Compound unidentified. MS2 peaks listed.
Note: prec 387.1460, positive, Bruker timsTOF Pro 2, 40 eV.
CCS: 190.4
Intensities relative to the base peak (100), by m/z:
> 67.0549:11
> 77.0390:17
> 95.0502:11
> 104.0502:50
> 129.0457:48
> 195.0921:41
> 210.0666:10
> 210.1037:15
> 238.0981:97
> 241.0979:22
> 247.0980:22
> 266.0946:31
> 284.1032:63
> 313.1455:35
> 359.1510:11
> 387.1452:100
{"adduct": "[M+H]+", "formula": "C22H18N4O3", "smiles": "O=C(O)C1CCC(c2nc3ccccc3c3nc(=O)c(-c4ccccc4)nn23)C1"}
